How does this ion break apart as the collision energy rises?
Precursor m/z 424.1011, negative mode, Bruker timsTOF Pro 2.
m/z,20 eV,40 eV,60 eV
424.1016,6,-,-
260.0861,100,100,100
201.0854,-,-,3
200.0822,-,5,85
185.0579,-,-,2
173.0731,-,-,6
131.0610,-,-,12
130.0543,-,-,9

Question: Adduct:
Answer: [M+HCOO]-
Question: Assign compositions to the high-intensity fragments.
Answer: 260.0861 C13H14N3OS-, 200.0822 C11H10N3O-, 131.0610 C8H7N2-
Question: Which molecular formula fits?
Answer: C17H21N3O3S2
Question: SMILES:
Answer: Cc1nc2cc(C(=O)N3CCSCC3)ccc2n1C1CCS(=O)(=O)C1
